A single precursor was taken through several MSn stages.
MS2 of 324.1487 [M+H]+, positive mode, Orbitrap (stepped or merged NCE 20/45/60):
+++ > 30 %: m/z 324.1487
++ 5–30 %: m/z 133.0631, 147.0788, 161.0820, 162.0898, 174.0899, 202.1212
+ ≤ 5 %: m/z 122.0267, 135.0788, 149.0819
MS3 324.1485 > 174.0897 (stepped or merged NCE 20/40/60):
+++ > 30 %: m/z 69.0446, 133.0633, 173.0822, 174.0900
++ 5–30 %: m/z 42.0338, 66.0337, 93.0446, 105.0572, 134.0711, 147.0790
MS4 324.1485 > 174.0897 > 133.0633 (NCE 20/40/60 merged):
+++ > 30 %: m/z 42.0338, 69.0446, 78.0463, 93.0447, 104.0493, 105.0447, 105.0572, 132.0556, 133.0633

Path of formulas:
C14H22N5O2S+ -(C5H12NO2S)-> C9H10N4+ -(C2H3N)-> C7H7N3+
Q: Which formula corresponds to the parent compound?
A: C14H21N5O2S
Q: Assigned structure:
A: Cc1cc(N2CCCC(N(C)S(C)(=O)=O)C2)n2nccc2n1
